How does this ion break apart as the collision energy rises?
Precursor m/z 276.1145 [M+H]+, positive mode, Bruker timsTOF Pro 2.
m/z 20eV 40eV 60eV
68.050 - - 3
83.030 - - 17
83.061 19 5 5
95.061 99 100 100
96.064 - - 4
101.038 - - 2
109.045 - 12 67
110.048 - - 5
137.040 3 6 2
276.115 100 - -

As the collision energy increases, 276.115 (C14H15FN3O2+) gives way to 95.061 (C5H7N2+) as the dominant ion.
Fragments	109.045 C7H6F+; 95.061 C5H7N2+; 83.061 C4H7N2+; 83.030 C5H4F+
Formula	C14H14FN3O2
Smiles	Cn1cc(CNC(=O)C2Cc3cc(F)ccc3O2)cn1
